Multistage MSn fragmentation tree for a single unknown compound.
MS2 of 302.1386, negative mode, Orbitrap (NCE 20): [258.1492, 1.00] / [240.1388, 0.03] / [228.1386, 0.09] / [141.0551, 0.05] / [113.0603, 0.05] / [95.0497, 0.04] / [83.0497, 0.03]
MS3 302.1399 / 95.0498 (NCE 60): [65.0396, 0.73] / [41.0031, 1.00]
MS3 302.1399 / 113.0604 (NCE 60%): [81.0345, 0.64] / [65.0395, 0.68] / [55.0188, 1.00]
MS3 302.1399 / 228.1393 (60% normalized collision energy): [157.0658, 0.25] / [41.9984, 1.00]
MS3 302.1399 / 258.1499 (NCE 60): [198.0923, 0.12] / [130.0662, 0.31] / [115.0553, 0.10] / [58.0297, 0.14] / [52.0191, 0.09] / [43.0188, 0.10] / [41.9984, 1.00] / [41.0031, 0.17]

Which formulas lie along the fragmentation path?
C17H20NO4-, minus C11H13NO3 gives C6H7O-
C17H20NO4-, minus C11H11NO2 gives C6H9O2-
C17H20NO4-, minus C2H2O3 gives C15H18NO-
C17H20NO4-, minus CO2 gives C16H20NO2-
{"adduct": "[M-H]-", "formula": "C17H21NO4", "smiles": "O=C(O)C1c2ccccc2CCN1C(=O)CCC1CCCO1"}
